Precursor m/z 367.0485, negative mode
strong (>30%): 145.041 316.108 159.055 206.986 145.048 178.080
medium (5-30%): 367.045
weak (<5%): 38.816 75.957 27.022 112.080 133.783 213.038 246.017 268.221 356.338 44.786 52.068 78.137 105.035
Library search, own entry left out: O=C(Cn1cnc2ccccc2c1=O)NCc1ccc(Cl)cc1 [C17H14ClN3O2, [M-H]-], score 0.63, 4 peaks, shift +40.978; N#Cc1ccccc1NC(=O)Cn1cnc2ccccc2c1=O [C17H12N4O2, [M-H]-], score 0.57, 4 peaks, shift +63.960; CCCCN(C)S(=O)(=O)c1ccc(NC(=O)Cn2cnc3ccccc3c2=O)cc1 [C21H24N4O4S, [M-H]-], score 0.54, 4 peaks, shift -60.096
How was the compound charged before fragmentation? [M-H]-
Identify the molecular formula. C15H11F3N4O2S
Give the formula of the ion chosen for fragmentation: C15H10F3N4O2S-
Groups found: amide, benzene ring, thiazole, trifluoromethyl
Connectivity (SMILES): O=C(Cn1c(=O)cnc2ccccc21)NCc1nc(C(F)(F)F)cs1
State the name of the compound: 2-(2-oxo-1,2-dihydroquinoxalin-1-yl)-N-{[4-(trifluoromethyl)-1,3-thiazol-2-yl]methyl}acetamide
MS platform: Bruker timsTOF Pro 2
Which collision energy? stepped 20/40/60 eV
Collision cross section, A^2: 188.2
